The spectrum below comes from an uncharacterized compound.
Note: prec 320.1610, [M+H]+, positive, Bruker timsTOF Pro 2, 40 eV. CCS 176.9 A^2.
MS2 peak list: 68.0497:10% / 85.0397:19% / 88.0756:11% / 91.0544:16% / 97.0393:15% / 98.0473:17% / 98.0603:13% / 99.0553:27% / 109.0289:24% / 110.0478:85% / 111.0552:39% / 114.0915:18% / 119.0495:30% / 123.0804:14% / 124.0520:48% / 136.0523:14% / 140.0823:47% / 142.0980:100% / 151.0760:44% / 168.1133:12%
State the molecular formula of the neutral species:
C16H21N3O4
Library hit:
7-[2-(4-methoxyphenoxy)propanoyl]-octahydroimidazo[1,5-a]pyrazin-3-one
Please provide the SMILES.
COc1ccc(OC(C)C(=O)N2CCN3C(=O)NCC3C2)cc1
